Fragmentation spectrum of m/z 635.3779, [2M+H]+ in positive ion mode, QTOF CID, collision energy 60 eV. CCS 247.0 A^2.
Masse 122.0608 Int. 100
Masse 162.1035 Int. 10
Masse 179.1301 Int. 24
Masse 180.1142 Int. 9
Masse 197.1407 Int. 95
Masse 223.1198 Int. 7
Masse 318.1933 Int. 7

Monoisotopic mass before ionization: 317.1852. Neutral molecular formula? C16H23N5O2. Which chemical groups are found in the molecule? amide, alcohol. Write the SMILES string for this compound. C(C)c1[nH]ccc1C(=O)NCC1CC(c2nncn2C)CC1O.
